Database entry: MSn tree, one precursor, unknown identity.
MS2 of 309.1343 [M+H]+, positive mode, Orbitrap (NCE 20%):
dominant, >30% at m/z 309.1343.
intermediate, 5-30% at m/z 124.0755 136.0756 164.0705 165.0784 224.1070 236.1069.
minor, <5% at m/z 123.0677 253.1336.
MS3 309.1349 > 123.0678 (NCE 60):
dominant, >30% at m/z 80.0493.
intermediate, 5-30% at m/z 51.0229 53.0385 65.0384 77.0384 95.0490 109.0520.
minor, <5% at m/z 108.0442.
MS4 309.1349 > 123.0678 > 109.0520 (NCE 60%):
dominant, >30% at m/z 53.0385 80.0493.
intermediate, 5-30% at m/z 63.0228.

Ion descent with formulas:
C17H17N4O2+ -(C10H8N3O)-> C7H9NO+ -(CH2)-> C6H7NO+
1. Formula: C17H16N4O2
2. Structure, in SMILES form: COc1ccccc1NC(=O)Cn1cc(-c2ccccc2)nn1
